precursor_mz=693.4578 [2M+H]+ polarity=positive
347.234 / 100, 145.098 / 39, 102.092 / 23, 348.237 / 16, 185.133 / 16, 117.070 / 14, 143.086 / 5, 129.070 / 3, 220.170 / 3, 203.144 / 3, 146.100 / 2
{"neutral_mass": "346.2256", "formula": "C20H30N2O3", "fragments": "347.234 C20H31N2O3+, 185.133 C14H17+, 145.098 C6H13N2O2+, 117.070 C9H9+, 102.092 C5H12NO+", "smiles": "O=C(NC1CCOCC1)NC(c1ccccc1)C1(CO)CCCCC1", "instrument": "Bruker timsTOF Pro 2", "collision_energy": "stepped 20/40/60 eV", "ccs": "269.9"}
